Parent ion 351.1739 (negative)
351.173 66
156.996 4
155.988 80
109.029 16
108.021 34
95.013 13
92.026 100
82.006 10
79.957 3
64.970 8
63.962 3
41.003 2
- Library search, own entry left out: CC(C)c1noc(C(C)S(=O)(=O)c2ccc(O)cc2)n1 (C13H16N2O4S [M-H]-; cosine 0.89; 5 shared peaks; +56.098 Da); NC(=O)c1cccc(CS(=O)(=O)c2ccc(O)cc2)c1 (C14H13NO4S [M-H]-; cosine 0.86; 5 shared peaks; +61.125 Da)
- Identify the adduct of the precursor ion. [M-H]-
- Determine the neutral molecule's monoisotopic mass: 352.1821
- Which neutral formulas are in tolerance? C13H29ClN6OS (-0.1 ppm), C11H22F6N6 (+0.5 ppm), C17H30ClFO4 (-1.4 ppm), C18H28N2O3S (-2.5 ppm), C14H30ClN4O2P (+4.8 ppm); 24 CHNOPSFCl formulas within 5 ppm
- Formula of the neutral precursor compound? C18H28N2O3S
- Deduce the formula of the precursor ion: C18H27N2O3S-
- Note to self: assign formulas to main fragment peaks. 155.988 C6H4O3S-; 92.026 C6H4O-; 64.970 HO2S-
- Present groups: phenol, tertiary amine, sulfonamide, benzene ring, piperidine, pyrrolidine
- Report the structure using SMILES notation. CC1CCN(CCC2CCCN2S(=O)(=O)c2cccc(O)c2)CC1
- Instrument: Orbitrap ID-X
- Energy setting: NCE 45
